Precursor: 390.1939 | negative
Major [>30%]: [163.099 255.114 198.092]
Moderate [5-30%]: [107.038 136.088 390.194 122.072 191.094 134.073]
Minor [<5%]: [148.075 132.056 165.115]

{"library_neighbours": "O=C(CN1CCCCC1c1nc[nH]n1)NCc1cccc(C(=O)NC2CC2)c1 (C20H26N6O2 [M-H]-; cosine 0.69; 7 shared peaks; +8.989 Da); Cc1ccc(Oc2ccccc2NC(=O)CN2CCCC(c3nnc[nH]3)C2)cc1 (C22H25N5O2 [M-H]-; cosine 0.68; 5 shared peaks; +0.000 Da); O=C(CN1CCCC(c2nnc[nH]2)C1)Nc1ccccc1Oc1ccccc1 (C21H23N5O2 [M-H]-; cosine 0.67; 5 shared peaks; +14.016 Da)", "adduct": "[M-H]-", "formula": "C22H25N5O2", "smiles": "Cc1cccc(Oc2ccc(NC(=O)CN3CCCC(c4nnc[nH]4)C3)cc2)c1", "instrument": "Bruker timsTOF Pro 2", "collision_energy": "40 eV", "ccs": "205.8"}
